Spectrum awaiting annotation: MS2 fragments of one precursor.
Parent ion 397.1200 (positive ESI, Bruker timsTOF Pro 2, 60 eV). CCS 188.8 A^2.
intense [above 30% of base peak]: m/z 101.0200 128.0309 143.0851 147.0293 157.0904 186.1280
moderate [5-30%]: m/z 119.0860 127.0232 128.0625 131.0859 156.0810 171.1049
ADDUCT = [M+H]+
FORMULA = C19H19F3N2O2S
SMILES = CCc1ccc(C2=CCN(S(=O)(=O)c3cccnc3C(F)(F)F)CC2)cc1
